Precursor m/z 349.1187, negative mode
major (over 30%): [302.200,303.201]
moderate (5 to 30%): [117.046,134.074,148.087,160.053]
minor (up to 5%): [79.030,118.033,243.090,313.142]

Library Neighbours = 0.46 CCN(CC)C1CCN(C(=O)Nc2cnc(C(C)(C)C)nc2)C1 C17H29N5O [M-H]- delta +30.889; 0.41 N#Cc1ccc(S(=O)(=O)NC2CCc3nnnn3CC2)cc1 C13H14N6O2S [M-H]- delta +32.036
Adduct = [M-H]-
Neutral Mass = 350.1258
Formula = C15H19ClN6O2
Precursor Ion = C15H18ClN6O2-
Fragments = 313.142 C15H17N6O2-, 148.087 C8H10N3-, 117.046 C7H5N2-, 79.030 C4H3N2-
Groups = amide, pyrazole, aryl chloride
Smiles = Cn1cc(Cl)c(C(=O)NCC2CCC(c3nc(C4CC4)n[nH]3)O2)n1
Instrument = Bruker timsTOF Pro 2
Collision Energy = 40 eV
Ccs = 189.3
